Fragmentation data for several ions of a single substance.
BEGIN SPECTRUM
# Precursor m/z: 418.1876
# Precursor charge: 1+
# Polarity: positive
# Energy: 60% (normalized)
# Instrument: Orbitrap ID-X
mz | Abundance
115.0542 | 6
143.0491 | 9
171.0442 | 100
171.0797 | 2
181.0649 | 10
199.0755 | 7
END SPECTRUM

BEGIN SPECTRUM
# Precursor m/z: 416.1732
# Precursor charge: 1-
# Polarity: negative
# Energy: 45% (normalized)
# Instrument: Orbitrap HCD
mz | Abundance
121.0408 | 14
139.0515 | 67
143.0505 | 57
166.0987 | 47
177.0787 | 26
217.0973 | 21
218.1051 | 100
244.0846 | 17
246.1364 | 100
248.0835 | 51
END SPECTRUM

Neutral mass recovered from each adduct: 417.1803 from 418.1876 as [M+H]+, 417.1805 from 416.1732 as [M-H]-.
{"formula": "C23H23N5O3", "fragments": "from the [M+H]+ precursor, 199.0755 C13H11O2+; 181.0649 C13H9O+; 171.0442 C11H7O2+; 143.0491 C10H7O+; 115.0542 C9H7+", "smiles": "c1(C)cc(NC(=O)c2c(OCC)ccc3ccccc23)n(-c2nc(=O)cc(CC)[nH]2)n1"}
